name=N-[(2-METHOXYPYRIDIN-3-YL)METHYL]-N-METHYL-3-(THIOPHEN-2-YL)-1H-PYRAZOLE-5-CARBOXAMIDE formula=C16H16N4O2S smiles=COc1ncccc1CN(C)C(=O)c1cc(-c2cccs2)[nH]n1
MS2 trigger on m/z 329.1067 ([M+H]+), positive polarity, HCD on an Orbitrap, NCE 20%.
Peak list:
intense (30-100%): 122.060 [C7H8NO+]
moderate (5-30%): 110.060 [C6H8NO+], 220.054 [C10H10N3OS+], 298.065 [C15H12N3O2S+], 329.107 [C16H17N4O2S+]
faint (0-5%): 94.065 [C6H8N+]
